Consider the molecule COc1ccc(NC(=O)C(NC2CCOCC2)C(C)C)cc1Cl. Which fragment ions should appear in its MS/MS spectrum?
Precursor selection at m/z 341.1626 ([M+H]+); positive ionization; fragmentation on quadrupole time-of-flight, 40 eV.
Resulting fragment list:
peakList = {112.112: 100, 156.139: 80, 72.081: 17, 84.081: 9, 86.097: 8, 67.055: 7, 170.038: 6, 85.065: 5, 126.128: 4, 70.066: 4, 186.032: 3, 151.063: 2}
Ion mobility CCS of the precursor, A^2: 189.8
